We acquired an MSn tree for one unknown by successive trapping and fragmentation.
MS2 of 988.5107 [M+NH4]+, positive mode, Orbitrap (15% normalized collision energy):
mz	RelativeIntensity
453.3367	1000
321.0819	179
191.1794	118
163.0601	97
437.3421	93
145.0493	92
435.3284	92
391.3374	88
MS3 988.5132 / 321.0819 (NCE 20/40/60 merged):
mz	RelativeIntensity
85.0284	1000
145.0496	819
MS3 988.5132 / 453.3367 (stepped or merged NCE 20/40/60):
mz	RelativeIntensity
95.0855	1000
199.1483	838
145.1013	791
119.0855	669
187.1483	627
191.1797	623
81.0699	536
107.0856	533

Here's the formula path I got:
C48H78NO20+, minus C36H61NO10 gives C12H17O10+
Q: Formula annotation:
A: C48H74O20
Q: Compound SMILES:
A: CC1(C)CC2C3=CCC4C5(C)CCC(OC6OC(C(=O)O)C(O)C(O)C6OC6OC(CO)C(O)C(O)C6O)C(C)(C)C5CCC4(C)C3(C)C=CC2(C(=O)O)CC1OC1OC(CO)C(O)C(O)C1O
